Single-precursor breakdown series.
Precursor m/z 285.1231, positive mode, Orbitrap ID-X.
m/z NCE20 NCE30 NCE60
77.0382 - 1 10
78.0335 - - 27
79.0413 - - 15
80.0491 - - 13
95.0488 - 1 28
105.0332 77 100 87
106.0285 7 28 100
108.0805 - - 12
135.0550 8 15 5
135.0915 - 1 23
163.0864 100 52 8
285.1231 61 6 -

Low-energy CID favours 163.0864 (C9H11N2O+), whereas high-energy CID favours 106.0285 (C6H4NO+).
adduct: [M+H]+
fragments: 163.0864 C9H11N2O+, 135.0915 C8H11N2+, 135.0550 C7H7N2O+, 106.0285 C6H4NO+, 105.0332 C7H5O+, 95.0488 C6H7O+, 80.0491 C5H6N+, 79.0413 C5H5N+
formula: C16H16N2O3
smiles: O=C(NCCCOC(=O)c1ccccc1)c1ccncc1
